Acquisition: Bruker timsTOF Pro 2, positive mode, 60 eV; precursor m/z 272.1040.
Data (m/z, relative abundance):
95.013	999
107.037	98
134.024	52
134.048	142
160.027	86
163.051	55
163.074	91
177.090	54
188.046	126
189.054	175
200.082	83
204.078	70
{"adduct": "[M+H]+", "formula": "C14H13N3O3", "smiles": "CN(C)c1nc2cc(NC(=O)c3ccoc3)ccc2o1", "name": "N-[2-(dimethylamino)-1,3-benzoxazol-5-yl]furan-3-carboxamide"}
